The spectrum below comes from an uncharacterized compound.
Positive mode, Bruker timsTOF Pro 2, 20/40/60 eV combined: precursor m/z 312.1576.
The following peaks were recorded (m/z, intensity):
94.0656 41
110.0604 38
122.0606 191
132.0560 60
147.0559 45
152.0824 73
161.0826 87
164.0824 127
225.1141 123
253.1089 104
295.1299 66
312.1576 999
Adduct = [M+H]+
Formula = C15H17N7O
Groups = phenol, aniline nitrogen, nitrile, pyrrolidine, pyrimidine
Smiles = CCc1nc(C#N)cc(N2CCC(c3cc(O)nc(N)n3)C2)n1
